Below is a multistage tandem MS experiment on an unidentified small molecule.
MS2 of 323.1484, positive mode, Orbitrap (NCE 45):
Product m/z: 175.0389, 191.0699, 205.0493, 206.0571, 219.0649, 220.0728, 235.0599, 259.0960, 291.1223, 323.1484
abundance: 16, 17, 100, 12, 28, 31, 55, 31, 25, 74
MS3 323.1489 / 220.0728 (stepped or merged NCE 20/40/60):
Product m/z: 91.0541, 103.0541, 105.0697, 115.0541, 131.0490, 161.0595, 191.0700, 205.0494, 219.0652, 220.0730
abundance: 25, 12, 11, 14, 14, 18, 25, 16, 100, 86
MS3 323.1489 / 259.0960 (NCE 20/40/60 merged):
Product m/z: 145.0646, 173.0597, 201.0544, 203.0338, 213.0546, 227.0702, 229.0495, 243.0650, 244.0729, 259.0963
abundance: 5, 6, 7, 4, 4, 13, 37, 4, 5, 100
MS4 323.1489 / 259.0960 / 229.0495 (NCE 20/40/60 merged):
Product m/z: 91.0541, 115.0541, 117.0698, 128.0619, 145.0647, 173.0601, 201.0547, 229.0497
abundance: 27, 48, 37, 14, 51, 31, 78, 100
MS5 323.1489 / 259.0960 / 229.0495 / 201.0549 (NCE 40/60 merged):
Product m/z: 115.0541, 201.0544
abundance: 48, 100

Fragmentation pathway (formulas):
C17H23O6+, minus C5H11O2 gives C12H12O4+
C17H23O6+, minus C2H8O2 gives C15H15O4+, minus C2H6 gives C13H9O4+, minus CO gives C12H9O3+
1. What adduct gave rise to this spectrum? [M+H]+
2. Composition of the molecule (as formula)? C17H22O6
3. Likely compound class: Coumarins and derivatives
4. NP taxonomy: Shikimates and Phenylpropanoids / Coumarins / Simple coumarins
5. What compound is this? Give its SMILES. COc1cc2oc(=O)ccc2c(OC)c1CC(O)C(C)(C)OC
6. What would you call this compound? 6-[(2S)-2-hydroxy-3-methoxy-3-methylbutyl]-5,7-dimethoxychromen-2-one
